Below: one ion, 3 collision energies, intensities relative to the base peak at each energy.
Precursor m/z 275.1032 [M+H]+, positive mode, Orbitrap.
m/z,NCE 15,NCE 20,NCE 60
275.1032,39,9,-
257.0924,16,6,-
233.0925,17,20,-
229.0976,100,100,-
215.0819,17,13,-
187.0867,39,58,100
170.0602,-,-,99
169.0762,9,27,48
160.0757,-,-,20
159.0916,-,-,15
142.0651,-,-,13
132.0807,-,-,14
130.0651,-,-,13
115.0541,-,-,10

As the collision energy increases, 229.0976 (C13H13N2O2+) gives way to 187.0867 (C11H11N2O+) as the dominant ion.
{"formula": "C14H14N2O4", "smiles": "CC(=O)NC(Cc1c[nH]c2ccccc(=O)c12)C(=O)O"}
